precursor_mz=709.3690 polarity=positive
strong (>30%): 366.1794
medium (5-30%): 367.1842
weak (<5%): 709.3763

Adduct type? [2M+Na]+
What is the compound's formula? C19H25N3O3
Instrument: Bruker timsTOF Pro 2
CE: 20 eV
CCS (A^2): 263.5
